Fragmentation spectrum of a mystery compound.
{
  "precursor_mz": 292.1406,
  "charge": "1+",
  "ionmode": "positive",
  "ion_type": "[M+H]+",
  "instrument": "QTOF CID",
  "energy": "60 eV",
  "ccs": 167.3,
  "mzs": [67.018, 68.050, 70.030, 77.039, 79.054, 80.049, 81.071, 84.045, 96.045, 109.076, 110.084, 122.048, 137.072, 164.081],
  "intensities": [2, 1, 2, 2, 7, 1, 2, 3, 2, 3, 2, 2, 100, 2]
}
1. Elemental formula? C13H17N5O3
2. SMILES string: Cc1nn(C)c(C)c1C(=O)N1CCOCC1c1ncon1
